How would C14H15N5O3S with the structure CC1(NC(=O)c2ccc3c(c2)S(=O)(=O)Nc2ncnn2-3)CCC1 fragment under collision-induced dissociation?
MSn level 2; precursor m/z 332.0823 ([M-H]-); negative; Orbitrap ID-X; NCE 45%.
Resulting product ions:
- s [>30%]: 240.0892 [C12H10N5O-]
- m [5-30%]: 332.0833 [C14H14N5O3S-], 304.0514 [C12H10N5O3S-], 268.1207 [C14H14N5O-], 244.1092, 216.0777, 157.0516 [C8H5N4-], 156.0439, 122.0066
- w [<5%]: 229.0974, 213.1030, 201.0672, 197.0833 [C11H9N4-], 186.0923 [C12H12NO-], 147.9862, 132.0436
